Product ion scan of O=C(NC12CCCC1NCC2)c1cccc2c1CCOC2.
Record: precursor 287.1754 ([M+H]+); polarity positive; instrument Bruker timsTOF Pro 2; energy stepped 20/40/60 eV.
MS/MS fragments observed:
"m/z","Height","ion"
"287.1774","100","C17H23N2O2+"
"161.0607","47","C10H9O2+"
"133.0661","3","C9H9O+"
"131.0499","4","C9H7O+"
"110.0975","12","C7H12N+"
"105.0709","7","C8H9+"
"103.0553","26","C8H7+"
"77.0400","5","C6H5+"
